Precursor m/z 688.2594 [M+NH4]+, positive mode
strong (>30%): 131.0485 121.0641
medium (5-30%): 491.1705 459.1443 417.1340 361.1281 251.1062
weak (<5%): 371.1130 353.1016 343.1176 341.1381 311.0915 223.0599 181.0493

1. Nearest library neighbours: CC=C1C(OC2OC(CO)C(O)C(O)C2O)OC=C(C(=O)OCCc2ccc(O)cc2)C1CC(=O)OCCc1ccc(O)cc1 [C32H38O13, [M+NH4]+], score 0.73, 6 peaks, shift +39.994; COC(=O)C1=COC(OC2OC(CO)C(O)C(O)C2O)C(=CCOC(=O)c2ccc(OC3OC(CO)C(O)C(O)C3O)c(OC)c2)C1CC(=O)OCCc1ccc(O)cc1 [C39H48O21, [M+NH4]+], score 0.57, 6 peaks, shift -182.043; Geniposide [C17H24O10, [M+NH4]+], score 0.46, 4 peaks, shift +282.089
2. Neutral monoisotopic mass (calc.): 670.2262
3. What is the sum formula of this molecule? C34H38O14
4. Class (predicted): Prenol lipids / Terpene glycosides
5. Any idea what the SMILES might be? COC(=O)C1=COC(OC2OC(CO)C(O)C(O)C2O)C(=CCOC(=O)C=Cc2ccccc2)C1CC(=O)OCCc1ccc(O)cc1
6. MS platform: Orbitrap ID-X
7. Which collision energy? NCE 15
